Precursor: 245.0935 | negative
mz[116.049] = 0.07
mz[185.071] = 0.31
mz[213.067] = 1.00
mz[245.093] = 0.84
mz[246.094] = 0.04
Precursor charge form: [M-H]-. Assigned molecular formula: C13H14N2O3. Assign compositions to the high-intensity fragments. 213.067 C12H9N2O2-; 185.071 C11H9N2O-; 116.049 C8H6N-. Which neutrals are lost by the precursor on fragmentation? CH4O (methanol) to 213.067. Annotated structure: C(=O)(OC)C(C)NC(=O)c1ccc2[nH]ccc2c1. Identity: methyl (2R)-2-[(1H-indol-5-yl)formamido]propanoate. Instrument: Bruker timsTOF Pro 2. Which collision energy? 20 eV. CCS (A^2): 161.7.
